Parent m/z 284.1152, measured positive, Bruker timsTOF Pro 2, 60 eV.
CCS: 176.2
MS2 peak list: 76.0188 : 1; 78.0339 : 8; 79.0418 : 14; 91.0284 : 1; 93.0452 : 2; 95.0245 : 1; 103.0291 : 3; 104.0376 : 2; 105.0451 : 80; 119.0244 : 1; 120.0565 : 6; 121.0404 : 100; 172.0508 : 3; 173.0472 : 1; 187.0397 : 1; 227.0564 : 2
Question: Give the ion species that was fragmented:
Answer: [M+H]+
Question: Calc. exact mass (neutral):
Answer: 283.1069
Question: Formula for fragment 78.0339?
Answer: C5H4N+
Question: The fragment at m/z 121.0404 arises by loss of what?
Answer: C8H9N3O
Question: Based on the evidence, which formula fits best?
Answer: C14H13N5O2
Question: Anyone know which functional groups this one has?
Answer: pyridine
Question: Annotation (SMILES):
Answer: CCCn1nc(-c2nc(-c3cccnc3)no2)ccc1=O
